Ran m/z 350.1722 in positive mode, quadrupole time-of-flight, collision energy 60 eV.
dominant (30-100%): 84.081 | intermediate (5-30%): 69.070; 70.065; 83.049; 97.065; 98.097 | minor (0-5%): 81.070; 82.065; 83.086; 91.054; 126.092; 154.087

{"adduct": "[M+H-NH3]+", "formula": "C17H26N4O5", "smiles": "CCC1(CC)C(=O)N(C)C(=O)N(CC(=O)N2CCCCC2C(N)=O)C1=O", "name": "1-[2-(5,5-diethyl-3-methyl-2,4,6-trioxo-1,3-diazinan-1-yl)acetyl]piperidine-2-carboxamide"}
